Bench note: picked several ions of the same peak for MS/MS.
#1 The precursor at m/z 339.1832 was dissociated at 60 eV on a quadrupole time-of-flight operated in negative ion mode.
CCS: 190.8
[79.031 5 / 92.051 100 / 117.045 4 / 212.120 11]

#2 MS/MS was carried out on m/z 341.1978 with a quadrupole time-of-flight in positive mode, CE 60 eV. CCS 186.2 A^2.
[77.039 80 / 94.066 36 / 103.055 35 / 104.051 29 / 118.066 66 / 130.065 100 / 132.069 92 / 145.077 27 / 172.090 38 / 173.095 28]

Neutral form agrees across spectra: 340.1905 from 339.1832 as [M-H]-, 340.1905 from 341.1978 as [M+H]+.
1. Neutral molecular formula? C19H24N4O2
2. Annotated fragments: from the [M+H]+ precursor, 172.090 C10H10N3+; 104.051 C7H6N+; 94.066 C6H8N+; 77.039 C6H5+
3. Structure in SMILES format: c1(C)c(C2CC2)nn(-c2ccccc2)c1NC(=O)NCC1(CO)CC1
